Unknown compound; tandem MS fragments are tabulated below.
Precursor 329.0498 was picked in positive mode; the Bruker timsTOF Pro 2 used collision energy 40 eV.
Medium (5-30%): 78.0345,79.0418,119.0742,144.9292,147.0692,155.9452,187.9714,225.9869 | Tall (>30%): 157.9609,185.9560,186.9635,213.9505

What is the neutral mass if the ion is [M+H]+? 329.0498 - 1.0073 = 328.0425 Da.
Allowing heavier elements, C13H17BrN2O3 fits at +0.8 ppm (RDBE 6).
Formulas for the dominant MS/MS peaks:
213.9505 C7H5BrNO2+, loss of C6H13NO
187.9714 C6H7BrNO+, loss of C7H11NO2
186.9635 C6H6BrNO+, loss of C7H12NO2
185.9560 C6H5BrNO+, loss of C7H13NO2
157.9609 C5H5BrN+, loss of C8H13NO3
79.0418 C5H5N+, loss of C8H13BrNO3
78.0345 C5H4N+, loss of C8H14BrNO3
Which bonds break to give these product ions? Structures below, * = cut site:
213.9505 *C(=O)c1cc(=O)n(C)cc1Br
187.9714 *c1cc(=O)n(C)cc1Br
186.9635 *c1cc(=O)n(C)cc1Br
185.9560 *c1cc(=O)n(C)cc1Br
Best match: CC(O)CN(C(=O)c1cc(=O)n(C)cc1Br)C1CC1 [C13H17BrN2O3]
